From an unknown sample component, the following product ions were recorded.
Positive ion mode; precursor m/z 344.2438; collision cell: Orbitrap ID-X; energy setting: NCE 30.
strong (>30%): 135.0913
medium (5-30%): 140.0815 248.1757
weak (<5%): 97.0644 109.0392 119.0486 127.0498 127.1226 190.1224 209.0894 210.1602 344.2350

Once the [M+H]+ adduct is accounted for, M = 344.2438 - 1.0073 = 343.2365 Da.
Neutral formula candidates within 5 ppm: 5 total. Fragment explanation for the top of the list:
C19H37NS2 -0.6 ppm, 0%
C14H29F4N5 +1.8 ppm, 3%
C18H33NO5 +1.9 ppm, 3%
C19H29N5O -2.0 ppm, 96%
C11H31ClFN9 -2.8 ppm, 9%
Peak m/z 140.0815 is consistent with C6H10N3O+, a subformula of C19H29N5O but not of C11H31ClFN9.
Of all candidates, C19H29N5O explains the product ions best (-2.0 ppm, RDBE 8).
Interpreting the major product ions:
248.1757 C14H22N3O+, loss of C5H8N2
140.0815 C6H10N3O+, loss of C13H20N2
135.0913 C8H11N2+, loss of C11H19N3O
97.0644 C6H9O+, loss of C13H21N5
Matched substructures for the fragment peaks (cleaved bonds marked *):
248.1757 *CCC(*)N(C)C(=O)c1cc(C)nn1C(CC)CC
140.0815 *N(C)C(=O)c1cc(C)nn1*
135.0913 *C1CCCc2c1cnn2C
Final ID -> CCC(CC)n1nc(C)cc1C(=O)N(C)C1CCCc2c1cnn2C | C19H29N5O
Isomers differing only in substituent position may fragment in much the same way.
